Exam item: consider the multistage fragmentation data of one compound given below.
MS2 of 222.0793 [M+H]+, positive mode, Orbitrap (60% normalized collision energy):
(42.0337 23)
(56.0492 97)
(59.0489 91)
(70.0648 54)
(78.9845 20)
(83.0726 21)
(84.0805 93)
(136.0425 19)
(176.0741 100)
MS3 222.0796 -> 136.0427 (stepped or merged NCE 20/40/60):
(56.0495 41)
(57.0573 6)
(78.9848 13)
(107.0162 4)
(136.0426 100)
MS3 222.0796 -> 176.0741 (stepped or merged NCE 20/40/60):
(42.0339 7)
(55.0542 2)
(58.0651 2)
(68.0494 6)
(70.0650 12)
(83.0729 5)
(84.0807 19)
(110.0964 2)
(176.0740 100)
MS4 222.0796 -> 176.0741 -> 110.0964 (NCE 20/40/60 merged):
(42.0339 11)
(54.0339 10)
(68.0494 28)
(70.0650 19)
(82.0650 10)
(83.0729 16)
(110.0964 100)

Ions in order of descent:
C8H16NO4S+ -(C4H6O2)-> C4H10NO2S+
C8H16NO4S+ -(CH2O2)-> C7H14NO2S+ -(H2O2S)-> C7H12N+
FORMULA: C8H15NO4S
SMILES: CC(C)(C(=O)O)N1CCS(=O)(=O)CC1
